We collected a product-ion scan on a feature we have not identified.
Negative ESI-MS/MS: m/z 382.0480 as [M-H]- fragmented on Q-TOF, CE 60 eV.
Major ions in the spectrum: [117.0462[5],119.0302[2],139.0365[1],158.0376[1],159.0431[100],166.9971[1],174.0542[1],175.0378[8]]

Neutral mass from [M-H]-: 382.0480 + 1.0073 = 383.0553 Da.
Of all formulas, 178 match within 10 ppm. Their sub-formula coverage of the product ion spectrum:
C18H10FN3O6 -0.2 ppm, 100%
C16H12F3N3O3S +0.3 ppm, 100%
C14H9N9O3S +1.0 ppm, 100%
C12H11F2N9S2 +1.5 ppm, 100%
C16H12F3N3O3S and C18H10FN3O6 tie on the fragments. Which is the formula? C16H12F3N3O3S (+0.3 ppm, RDBE 11).
Annotated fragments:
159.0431 C8H6F3-, loss of C8H5N3O3S
117.0462 C7H5N2-, loss of C9H6F3NO3S
Each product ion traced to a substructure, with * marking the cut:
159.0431 *c1ccc(C)c(C(F)(F)F)c1
Spectrum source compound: Cc1ccc(S(=O)(=O)Nc2cc(-c3cccnc3)on2)cc1C(F)(F)F, C16H12F3N3O3S.
